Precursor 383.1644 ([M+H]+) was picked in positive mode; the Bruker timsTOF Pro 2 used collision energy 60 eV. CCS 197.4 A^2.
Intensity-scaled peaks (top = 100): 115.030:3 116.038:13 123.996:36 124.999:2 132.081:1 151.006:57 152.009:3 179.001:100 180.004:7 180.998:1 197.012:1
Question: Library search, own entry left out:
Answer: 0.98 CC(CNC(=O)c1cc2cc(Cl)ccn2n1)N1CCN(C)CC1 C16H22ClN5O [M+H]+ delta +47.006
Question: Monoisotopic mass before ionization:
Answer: 382.1560
Question: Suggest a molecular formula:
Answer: C21H23ClN4O
Question: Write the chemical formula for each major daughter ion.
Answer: 179.001 C8H4ClN2O+; 151.006 C7H4ClN2+
Question: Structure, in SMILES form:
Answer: Cc1ccc(C(CNC(=O)c2cc3cc(Cl)ccn3n2)N2CCCC2)cc1
